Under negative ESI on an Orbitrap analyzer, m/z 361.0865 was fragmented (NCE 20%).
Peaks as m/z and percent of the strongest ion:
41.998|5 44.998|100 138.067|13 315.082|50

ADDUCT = [M+HCOO]-
NEUTRAL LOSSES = CH2O2 (formic acid from the adduct) to 315.082
FORMULA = C16H16N2O3S
RDBE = 10
SMILES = Cc1csc(C(=O)NCc2ccc(-c3c(C)noc3C)o2)c1
